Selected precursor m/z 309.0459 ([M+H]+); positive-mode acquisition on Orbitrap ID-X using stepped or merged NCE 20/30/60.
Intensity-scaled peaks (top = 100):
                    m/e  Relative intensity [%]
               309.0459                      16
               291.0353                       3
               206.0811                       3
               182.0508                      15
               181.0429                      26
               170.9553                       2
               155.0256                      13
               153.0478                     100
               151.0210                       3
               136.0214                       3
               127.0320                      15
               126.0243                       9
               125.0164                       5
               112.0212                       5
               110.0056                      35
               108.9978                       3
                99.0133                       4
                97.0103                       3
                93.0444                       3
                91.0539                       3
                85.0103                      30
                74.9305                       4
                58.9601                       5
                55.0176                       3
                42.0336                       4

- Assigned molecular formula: C14H13ClN2O2S
- Molecular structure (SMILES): CC(Oc1ccc(Cl)cc1)C(=O)NN=Cc1ccsc1
